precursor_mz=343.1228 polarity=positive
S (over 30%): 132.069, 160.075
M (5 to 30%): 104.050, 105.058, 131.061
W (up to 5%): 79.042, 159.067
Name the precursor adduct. [M+H]+. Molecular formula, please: C17H18N4O2S. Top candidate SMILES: CC(CS(=O)(=O)Nc1cc(-c2ccncc2)n[nH]1)c1ccccc1. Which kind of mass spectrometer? Bruker timsTOF Pro 2. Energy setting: 40 eV. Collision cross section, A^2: 184.4.
